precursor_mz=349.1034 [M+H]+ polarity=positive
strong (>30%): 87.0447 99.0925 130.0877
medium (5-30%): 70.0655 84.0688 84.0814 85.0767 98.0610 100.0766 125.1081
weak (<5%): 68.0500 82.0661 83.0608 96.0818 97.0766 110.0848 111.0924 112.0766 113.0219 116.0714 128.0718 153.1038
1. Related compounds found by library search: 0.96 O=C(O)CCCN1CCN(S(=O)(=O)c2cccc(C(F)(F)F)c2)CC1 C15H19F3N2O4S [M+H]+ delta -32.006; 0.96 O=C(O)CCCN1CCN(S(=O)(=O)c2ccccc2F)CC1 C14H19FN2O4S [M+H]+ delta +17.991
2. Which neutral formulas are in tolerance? C14H18F2N2O4S (+1.7 ppm), C9H22ClFN6OS2 (-2.3 ppm), C12H20F3O6P (+3.3 ppm), C12H18ClFN6OS (+7.4 ppm), C12H17F5N2O2S (+8.7 ppm); 109 CHNOPSFCl formulas within 10 ppm
3. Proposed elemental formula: C14H18F2N2O4S
4. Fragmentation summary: 130.0877 C6H12NO2+, 99.0925 C5H11N2+, 87.0447 C4H7O2+
5. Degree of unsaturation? 6
6. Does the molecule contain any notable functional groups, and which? carboxylic acid, tertiary amine, sulfonamide, benzene ring, piperazine, aryl fluoride
7. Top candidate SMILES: O=C(O)CCCN1CCN(S(=O)(=O)c2cc(F)ccc2F)CC1
8. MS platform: Bruker timsTOF Pro 2
9. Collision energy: 60 eV
10. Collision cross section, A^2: 175.7
